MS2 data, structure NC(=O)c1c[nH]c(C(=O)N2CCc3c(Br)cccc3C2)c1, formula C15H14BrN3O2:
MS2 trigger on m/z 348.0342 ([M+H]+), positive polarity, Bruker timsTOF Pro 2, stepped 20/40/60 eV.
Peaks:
137.0350 100
120.0086 75
212.0081 64
348.0331 44
159.0691 37
94.0287 36
116.0621 34
